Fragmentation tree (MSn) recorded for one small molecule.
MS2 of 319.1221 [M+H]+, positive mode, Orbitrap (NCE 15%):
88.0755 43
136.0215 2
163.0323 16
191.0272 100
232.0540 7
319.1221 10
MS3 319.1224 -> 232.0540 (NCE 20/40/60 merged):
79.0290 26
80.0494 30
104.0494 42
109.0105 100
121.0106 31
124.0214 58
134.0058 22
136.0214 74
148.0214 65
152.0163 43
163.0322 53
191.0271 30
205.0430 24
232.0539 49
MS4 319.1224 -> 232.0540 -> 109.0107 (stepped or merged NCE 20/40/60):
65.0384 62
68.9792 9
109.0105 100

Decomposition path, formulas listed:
C15H19N4O2S+ -(C4H9NO)-> C11H10N3OS+ -(C5H5N3O)-> C6H5S+
- Which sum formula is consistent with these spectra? C15H18N4O2S
- Structure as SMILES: o1c(C)nc(C#N)c1NCC(c1cccs1)N1CCOCC1
